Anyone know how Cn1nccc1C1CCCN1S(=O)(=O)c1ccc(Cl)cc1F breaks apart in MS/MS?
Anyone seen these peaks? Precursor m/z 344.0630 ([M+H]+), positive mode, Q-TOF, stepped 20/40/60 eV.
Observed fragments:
m_z = [81.0452,83.0609,95.0613,108.0565,109.0770,116.9912,122.0744,123.0801,128.9911,136.0881,144.9860,150.1037,156.9972,192.9529,262.0105,344.0643]
height = [4,17,6,12,6,6,7,13,22,25,23,12,5,42,25,100]
annotation = ["C4H5N2+","C4H7N2+","","","","","","","","","","","","C6H3ClFO2S+","C10H10ClFNO2S+","C14H16ClFN3O2S+"]
Ion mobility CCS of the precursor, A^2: 173.2
